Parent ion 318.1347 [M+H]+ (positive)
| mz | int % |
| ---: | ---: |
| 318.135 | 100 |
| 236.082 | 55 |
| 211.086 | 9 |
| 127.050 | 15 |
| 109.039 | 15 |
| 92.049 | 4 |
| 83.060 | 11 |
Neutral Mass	317.1277
Formula	C18H15N5O
Fragments	236.082 C14H10N3O+, 109.039 C5H5N2O+, 83.060 C4H7N2+
Rdbe	14
Smiles	Cn1ccc(C(=O)Nc2ccc(-c3nc4ccccc4[nH]3)cc2)n1
Instrument	Orbitrap ID-X
Collision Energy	merged NCE 20/45/60
